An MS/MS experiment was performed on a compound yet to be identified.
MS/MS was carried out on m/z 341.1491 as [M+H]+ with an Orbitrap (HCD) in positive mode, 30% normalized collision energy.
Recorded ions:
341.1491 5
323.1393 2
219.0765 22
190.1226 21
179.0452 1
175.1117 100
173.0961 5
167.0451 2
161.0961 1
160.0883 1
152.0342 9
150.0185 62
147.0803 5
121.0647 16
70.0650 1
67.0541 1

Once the [M+H]+ adduct is accounted for, M = 341.1491 - 1.0073 = 340.1418 Da.
31 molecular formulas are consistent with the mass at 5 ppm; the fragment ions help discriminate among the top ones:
C17H22F2N2OS -0.8 ppm, 100%
C19H20N2O4 -1.4 ppm, 100%
C13H21N6O3P +1.6 ppm, 99%
C16H21FN2O5 -4.8 ppm, 100%
Coverage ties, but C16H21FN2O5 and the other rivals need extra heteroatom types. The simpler C19H20N2O4 is right (-1.4 ppm; RDBE 11).
My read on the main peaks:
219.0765 C11H11N2O3+, loss of C8H10O
190.1226 C12H16NO+, loss of C7H5NO3
175.1117 C12H15O+, loss of C7H6N2O3
150.0185 C7H4NO3+, loss of C12H17NO
121.0647 C8H9O+, loss of C11H12N2O3
The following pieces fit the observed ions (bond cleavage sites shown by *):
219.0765 *C1CCCN1C(=O)c1cncc(C(=O)O)c1
190.1226 *N1CCCC1Cc1cccc(OC)c1
175.1117 *CCCC(*)Cc1cccc(OC)c1
150.0185 *C(=O)c1cncc(C(=O)O)c1
The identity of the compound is COc1cccc(CC2CCCN2C(=O)c2cncc(C(=O)O)c2)c1, formula C19H20N2O4.
